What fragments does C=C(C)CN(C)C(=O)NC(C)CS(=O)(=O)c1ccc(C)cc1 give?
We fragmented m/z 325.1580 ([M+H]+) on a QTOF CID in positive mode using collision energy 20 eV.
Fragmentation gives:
* [112.0762]=100 (C6H10NO+)
* [325.1586]=85 (C16H25N2O3S+)
* [86.0966]=76 (C5H12N+)
* [214.0911]=19 (C10H16NO2S+)
* [155.0172]=14 (C7H7O2S+)
* [197.0640]=12 (C10H13O2S+)
* [240.0685]=6 (C11H14NO3S+)
* [84.0808]=5 (C5H10N+)
* [169.1347]=2 (C9H17N2O+)
* [71.0731]=2 (C4H9N+)
Ion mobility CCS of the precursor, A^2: 174.3
